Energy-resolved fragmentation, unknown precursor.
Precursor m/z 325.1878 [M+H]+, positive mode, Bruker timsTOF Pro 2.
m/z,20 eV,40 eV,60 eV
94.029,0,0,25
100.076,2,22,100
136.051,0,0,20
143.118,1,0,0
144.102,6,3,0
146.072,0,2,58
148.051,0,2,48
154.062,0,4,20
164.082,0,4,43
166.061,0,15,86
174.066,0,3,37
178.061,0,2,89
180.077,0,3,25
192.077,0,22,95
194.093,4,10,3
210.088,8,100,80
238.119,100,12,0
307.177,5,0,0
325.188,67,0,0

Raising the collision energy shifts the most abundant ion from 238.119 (C11H16N3O3+) to 100.076 (C5H10NO+).
1. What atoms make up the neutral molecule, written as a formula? C15H24N4O4
2. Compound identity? ethyl 2-{[1-hydroxy-3-(morpholin-4-yl)propan-2-yl]amino}-4-methylpyrimidine-5-carboxylate
3. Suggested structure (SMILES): CCOC(=O)c1cnc(NC(CO)CN2CCOCC2)nc1C
